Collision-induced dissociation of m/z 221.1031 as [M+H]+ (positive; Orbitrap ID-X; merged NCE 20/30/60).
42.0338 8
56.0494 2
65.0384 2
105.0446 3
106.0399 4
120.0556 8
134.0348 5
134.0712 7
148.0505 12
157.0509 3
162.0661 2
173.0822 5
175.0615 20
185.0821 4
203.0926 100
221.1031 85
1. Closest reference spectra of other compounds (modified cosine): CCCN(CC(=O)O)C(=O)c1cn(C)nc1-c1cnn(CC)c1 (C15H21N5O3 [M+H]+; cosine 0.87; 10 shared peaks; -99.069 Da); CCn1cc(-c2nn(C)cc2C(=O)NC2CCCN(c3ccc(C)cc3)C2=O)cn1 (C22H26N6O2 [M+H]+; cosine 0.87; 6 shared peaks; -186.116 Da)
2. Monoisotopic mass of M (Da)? 220.0960
3. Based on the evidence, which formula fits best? C10H12N4O2
4. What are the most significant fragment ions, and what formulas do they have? 203.0926 C10H11N4O+, 175.0615 C8H7N4O+, 173.0822 C9H9N4+
5. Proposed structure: C(C)n1cc(-c2nn(C)cc2C(=O)O)cn1
